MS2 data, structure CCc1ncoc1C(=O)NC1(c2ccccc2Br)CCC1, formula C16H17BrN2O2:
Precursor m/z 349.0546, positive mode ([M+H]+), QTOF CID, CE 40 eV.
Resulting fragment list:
79.018,11 83.037,4 96.045,74 98.060,37 124.040,9 129.070,9 130.078,20 141.066,100 169.090,2 197.992,7
321.024,3
CCS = 177.4
